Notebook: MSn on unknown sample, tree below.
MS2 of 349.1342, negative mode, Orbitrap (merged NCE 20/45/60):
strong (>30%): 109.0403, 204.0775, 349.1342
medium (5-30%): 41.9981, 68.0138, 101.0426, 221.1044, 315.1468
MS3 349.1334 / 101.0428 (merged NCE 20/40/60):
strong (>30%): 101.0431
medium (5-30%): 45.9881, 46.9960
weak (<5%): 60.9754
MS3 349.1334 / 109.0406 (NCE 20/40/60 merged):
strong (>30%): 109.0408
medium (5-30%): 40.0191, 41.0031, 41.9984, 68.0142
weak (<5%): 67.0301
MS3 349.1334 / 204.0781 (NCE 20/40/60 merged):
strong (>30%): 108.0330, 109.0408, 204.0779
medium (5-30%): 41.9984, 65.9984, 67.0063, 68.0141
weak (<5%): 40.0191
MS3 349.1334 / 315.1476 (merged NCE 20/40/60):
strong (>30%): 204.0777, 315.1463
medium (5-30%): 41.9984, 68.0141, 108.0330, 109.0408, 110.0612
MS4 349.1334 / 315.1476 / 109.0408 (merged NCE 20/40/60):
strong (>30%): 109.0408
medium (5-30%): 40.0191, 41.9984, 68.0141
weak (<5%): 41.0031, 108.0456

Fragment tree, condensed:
C16H21N4O3S-, minus C11H12N4O3 gives C5H9S-
C16H21N4O3S-, minus C11H16N2O2S gives C5H5N2O-
C16H21N4O3S-, minus C6H11NOS gives C10H10N3O2-
C16H21N4O3S-, minus H2S gives C16H19N4O3-, minus C11H14N2O2 gives C5H5N2O-
- Ionized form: [M-H]-
- Formula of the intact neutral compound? C16H22N4O3S
- Suggested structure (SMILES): Cc1nc(C(=O)N2CCC(NC(=O)C3CCCSC3)C2)cc(=O)[nH]1
